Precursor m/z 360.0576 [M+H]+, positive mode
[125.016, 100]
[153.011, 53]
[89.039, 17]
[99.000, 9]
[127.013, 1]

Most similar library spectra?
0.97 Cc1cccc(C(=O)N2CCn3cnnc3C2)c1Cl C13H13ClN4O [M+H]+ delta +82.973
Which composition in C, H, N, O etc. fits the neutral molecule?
C17H14ClN3O2S
Identify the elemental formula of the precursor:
C17H15ClN3O2S+
Assigned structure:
COc1cccc(-c2nsc(NC(=O)c3cccc(C)c3Cl)n2)c1
Which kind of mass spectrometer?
Bruker timsTOF Pro 2
Collision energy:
60 eV
CCS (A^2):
183.4
